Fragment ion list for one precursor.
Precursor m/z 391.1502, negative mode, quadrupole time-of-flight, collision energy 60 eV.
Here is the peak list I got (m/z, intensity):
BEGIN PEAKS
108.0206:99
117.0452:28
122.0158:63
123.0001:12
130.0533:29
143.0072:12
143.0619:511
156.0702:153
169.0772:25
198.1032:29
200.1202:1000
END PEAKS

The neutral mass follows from [M-H]- as 391.1502 + 1.0073 = 392.1575 Da.
Only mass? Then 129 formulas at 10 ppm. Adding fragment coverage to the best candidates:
C18H19F3N6O +0.6 ppm, 100%
C20H23ClF2N4 -1.2 ppm, 100%
C15H20F4N6O2 -2.3 ppm, 100%
Spectrum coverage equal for C18H19F3N6O and C20H23ClF2N4. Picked C18H19F3N6O, +0.6 ppm, RDBE 11.
Main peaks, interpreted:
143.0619 C9H7N2-, loss of C9H11F3N4O
122.0158 C5HFN3-, loss of C13H17F2N3O
108.0206 C4H2N3O-, loss of C14H16F3N3
Substructures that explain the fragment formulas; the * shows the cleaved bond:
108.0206 *C(=O)Nc1cnn(*)c1
Final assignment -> 4-{1H-pyrrolo[2,3-b]pyridin-3-yl}-N-[1-(2,2,2-trifluoroethyl)-1H-pyrazol-4-yl]piperidine-1-carboxamide, C18H19F3N6O, O=C(Nc1cnn(CC(F)(F)F)c1)N1CCC(c2c[nH]c3ncccc23)CC1
